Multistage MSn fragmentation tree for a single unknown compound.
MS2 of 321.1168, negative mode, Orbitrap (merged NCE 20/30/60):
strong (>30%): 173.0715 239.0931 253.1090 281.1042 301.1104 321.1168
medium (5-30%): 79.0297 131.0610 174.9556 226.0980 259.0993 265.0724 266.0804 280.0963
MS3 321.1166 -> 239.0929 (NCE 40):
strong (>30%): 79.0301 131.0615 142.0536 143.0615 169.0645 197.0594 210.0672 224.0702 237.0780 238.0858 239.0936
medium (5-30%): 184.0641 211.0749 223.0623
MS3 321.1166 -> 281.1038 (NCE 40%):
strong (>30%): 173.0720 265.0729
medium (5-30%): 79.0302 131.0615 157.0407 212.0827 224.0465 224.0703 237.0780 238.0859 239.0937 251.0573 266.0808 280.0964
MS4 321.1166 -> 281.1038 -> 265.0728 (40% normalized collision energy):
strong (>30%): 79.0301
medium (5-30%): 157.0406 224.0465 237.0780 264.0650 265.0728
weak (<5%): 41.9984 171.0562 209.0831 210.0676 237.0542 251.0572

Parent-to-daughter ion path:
C15H15F2N4O2- -(C2H4F2O)-> C13H11N4O-
C15H15F2N4O2- -(F2H2)-> C15H13N4O2- -(CH4)-> C14H9N4O2-
- Determine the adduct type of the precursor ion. [M-H]-
- Composition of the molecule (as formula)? C15H16F2N4O2
- Proposed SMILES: CC(=O)Nc1cc(C(=O)Nc2cnn(C)c2C(F)F)ccc1C
